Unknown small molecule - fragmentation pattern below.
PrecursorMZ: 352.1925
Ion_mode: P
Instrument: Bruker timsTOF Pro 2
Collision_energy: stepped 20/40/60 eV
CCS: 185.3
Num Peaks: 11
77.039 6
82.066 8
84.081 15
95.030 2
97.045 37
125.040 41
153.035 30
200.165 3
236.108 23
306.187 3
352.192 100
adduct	[M+H]+
precursor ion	C19H27FNO4+
formula	C19H26FNO4
groups	carboxylic acid; tertiary amine; benzene ring; piperidine; aryl fluoride
smiles	O=C(O)C(c1ccc(F)cc1)N1CCC(OCC2CCCCO2)CC1
